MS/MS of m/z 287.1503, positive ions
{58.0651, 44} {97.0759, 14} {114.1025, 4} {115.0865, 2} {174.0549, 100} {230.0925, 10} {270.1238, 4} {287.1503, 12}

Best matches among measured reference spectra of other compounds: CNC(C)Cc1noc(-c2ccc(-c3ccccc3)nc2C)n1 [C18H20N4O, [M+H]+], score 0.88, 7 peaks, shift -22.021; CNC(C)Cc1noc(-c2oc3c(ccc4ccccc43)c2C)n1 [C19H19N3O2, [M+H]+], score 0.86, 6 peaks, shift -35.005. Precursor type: [M+H]+. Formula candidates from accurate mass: C15H18N4O2 (+0.2 ppm), C10H21F3N4S (-3.1 ppm), C10H19ClN8 (+3.2 ppm), C9H24Cl2N6 (-3.2 ppm); 12 CHNOPSFCl formulas within 5 ppm. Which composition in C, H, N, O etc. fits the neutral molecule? C15H18N4O2. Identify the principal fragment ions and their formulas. 230.0925 C12H12N3O2+, 114.1025 C5H12N3+, 58.0651 C3H8N+. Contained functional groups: lactam; secondary amine; benzene ring. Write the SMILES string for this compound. CNC(C)Cc1noc(-c2ccc3c(c2)CCC(=O)N3)n1. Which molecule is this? 6-{3-[2-(methylamino)propyl]-1,2,4-oxadiazol-5-yl}-1,2,3,4-tetrahydroquinolin-2-one. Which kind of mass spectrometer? Orbitrap ID-X. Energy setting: NCE 30%.
